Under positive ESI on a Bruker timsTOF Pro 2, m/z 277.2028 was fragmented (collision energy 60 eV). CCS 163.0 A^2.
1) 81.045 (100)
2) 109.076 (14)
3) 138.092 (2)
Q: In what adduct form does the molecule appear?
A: [M+H]+
Q: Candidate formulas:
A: C15H24N4O (+1.9 ppm), C13H29N2O2P (-4.1 ppm), C14H29ClN2O (-4.8 ppm), C14H28O5 (+6.7 ppm); 7 CHNOPSFCl formulas within 10 ppm
Q: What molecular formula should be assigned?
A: C15H24N4O
Q: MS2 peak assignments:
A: 109.076 C6H9N2+, 81.045 C4H5N2+
Q: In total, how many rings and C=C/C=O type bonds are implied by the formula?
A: 6
Q: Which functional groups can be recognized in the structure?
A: amide; tertiary amine; pyrazole
Q: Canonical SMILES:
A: CCn1nccc1CN1CCCN(C(=O)C2CC2)CC1
